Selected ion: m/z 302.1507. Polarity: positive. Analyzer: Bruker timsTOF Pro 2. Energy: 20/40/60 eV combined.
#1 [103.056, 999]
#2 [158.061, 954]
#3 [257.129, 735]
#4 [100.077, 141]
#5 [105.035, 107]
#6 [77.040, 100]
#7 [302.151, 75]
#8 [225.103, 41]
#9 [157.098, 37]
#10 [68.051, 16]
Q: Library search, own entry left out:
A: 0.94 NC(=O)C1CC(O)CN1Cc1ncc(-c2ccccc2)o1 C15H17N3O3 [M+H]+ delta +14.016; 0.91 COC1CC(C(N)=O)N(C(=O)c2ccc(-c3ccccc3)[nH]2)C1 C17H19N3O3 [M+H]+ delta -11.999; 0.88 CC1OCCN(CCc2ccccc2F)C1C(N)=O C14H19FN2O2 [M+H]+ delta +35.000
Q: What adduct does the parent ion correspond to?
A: [M+H]+
Q: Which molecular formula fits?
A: C16H19N3O3
Q: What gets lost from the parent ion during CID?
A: CH3NO (formamide (or NH3 + CO)) to 257.129
Q: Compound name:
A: (2S,4S)-4-methoxy-1-[(5-phenyl-1,3-oxazol-2-yl)methyl]pyrrolidine-2-carboxamide
Q: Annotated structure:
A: COC1CC(C(N)=O)N(Cc2ncc(-c3ccccc3)o2)C1
